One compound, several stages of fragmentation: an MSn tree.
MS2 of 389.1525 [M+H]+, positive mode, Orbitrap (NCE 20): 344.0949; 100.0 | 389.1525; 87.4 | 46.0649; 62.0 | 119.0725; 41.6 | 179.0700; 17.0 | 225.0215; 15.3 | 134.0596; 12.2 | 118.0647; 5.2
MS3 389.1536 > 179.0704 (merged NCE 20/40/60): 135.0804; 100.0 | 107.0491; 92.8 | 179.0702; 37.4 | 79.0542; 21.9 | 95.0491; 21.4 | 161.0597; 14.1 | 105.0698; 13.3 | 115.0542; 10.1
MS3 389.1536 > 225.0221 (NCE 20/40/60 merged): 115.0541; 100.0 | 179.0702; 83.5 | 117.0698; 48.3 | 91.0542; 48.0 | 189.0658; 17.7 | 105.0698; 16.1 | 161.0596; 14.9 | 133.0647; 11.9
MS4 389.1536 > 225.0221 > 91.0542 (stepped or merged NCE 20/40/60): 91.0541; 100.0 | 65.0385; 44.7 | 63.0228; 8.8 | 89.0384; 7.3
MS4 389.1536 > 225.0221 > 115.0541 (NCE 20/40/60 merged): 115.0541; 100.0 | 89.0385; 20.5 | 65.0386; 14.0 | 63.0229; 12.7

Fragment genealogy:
C20H25N2O4S+ -(C10H16N2)-> C10H9O4S+ -(C3H2O4S)-> C7H7+
C20H25N2O4S+ -(C10H16N2)-> C10H9O4S+ -(CH2O4S)-> C9H7+
Determine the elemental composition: C20H24N2O4S. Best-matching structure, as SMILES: CN(C)C(CNS(=O)(=O)c1cc(C(=O)O)cc2c1CCC2)c1ccccc1.
